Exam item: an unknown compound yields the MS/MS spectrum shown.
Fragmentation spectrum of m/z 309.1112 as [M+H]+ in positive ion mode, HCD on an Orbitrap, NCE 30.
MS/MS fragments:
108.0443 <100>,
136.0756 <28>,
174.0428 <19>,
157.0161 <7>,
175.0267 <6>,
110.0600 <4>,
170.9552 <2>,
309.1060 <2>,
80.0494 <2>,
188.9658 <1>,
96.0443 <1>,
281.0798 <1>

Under [M+H]+, neutral M equals 309.1112 - 1.0073 = 308.1039 Da.
formula_candidates=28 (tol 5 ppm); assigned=C14H17ClN4O2; error=-0.3 ppm; rdbe=8
Diagnostic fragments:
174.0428 C6H9ClN3O+, loss of C8H9NO
157.0161 C6H6ClN2O+, loss of C8H12N2O
136.0756 C8H10NO+, loss of C6H8ClN3O
110.0600 C6H8NO+, loss of C8H10ClN3O
108.0443 C6H6NO+, loss of C8H12ClN3O
What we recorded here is 4-CHLORO-N-[(2-ETHOXYPYRIDIN-3-YL)METHYL]-1-ETHYL-1H-PYRAZOLE-3-CARBOXAMIDE, with formula C14H17ClN4O2 and SMILES CCOc1ncccc1CNC(=O)c1nn(CC)cc1Cl.
